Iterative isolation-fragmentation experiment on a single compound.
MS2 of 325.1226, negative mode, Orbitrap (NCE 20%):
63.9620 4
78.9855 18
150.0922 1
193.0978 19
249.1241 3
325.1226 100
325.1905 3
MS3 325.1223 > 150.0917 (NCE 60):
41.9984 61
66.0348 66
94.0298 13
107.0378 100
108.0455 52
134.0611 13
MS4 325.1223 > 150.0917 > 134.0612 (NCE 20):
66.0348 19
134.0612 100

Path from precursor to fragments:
C15H21N2O4S- -(C6H9NO3S)-> C9H12NO- -(CH4)-> C8H8NO-
Adduct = [M-H]-
Formula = C15H22N2O4S
Smiles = CC(C)Cc1cc(C(=O)NC2(C)CCS(=O)(=O)C2)cc(=O)[nH]1
